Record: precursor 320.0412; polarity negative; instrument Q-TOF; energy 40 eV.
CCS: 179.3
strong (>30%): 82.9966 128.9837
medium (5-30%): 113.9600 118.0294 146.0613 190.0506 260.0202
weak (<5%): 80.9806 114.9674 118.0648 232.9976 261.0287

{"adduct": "[M-H]-", "formula": "C15H15NO3S2", "fragments": "260.0202 C13H10NOS2-, 190.0506 C10H8NO3-, 146.0613 C9H8NO-, 128.9837 C5H5S2-, 118.0294 C7H4NO-, 113.9600 C4H2S2-, 82.9966 C4H3S-", "rdbe": "9", "smiles": "CSc1ccsc1C(=O)Nc1ccc(CCC(=O)O)cc1", "name": "3-{4-[3-(methylsulfanyl)thiophene-2-amido]phenyl}propanoic acid"}
